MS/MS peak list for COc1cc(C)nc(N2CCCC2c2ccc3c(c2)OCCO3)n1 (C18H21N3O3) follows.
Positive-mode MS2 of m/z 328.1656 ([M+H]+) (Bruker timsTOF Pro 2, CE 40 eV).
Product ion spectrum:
mz,intensity,formula
84.044,3,
105.070,4,C8H9+
109.076,5,
115.055,5,C9H7+
117.070,23,C9H9+
118.042,4,C6H4N3+
123.056,10,C6H7N2O+
133.065,11,C9H9O+
140.082,9,C6H10N3O+
145.065,14,C10H9O+
149.060,10,C9H9O2+
152.083,19,C7H10N3O+
161.060,3,C10H9O2+
174.068,28,C9H8N3O+
189.092,97,C12H13O2+
192.114,100,C10H14N3O+
